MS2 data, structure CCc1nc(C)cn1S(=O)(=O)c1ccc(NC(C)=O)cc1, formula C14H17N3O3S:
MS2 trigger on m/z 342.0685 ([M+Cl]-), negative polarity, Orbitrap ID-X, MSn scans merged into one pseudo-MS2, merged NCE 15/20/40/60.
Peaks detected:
- +++ over 30%: 133.0532 134.0248 149.0481 197.0151 306.0917
- ++ 5 to 30%: 41.9984 91.0428 92.0506 118.0299
- + up to 5%: 78.0349 122.0244
